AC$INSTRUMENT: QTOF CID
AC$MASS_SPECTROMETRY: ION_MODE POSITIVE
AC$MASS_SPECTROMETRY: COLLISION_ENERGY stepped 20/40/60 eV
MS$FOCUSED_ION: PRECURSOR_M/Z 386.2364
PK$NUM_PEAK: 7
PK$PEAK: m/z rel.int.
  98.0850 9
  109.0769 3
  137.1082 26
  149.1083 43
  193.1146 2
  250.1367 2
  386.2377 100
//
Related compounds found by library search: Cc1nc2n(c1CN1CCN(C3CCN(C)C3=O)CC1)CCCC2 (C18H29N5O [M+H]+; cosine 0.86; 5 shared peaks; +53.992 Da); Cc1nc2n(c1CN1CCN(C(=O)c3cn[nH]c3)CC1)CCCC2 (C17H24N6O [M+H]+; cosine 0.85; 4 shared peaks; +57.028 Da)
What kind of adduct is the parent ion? [M+H]+
Deduce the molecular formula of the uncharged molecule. C21H28FN5O
Output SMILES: Cc1nc2n(c1CN1CCN(C(C(N)=O)c3ccc(F)cc3)CC1)CCCC2
